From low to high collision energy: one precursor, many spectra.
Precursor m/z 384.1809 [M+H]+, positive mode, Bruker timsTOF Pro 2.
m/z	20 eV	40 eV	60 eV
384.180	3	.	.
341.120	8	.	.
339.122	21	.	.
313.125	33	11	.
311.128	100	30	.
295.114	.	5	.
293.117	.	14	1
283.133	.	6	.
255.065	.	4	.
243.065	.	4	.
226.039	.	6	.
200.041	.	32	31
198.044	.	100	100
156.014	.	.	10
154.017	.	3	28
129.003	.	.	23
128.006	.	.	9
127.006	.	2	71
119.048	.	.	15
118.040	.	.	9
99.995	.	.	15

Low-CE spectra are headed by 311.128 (C14H20ClN4O2+); high-CE spectra are headed by 198.044 (C8H9ClN3O+).
Fragments: 339.122 C15H20ClN4O3+; 311.128 C14H20ClN4O2+; 293.117 C14H18ClN4O+; 198.044 C8H9ClN3O+; 154.017 C6H5ClN3+
Formula: C17H26ClN5O3
Smiles: CC(C)CC(NC(=O)c1nc(N2CCOCC2)ncc1Cl)C(=O)N(C)C
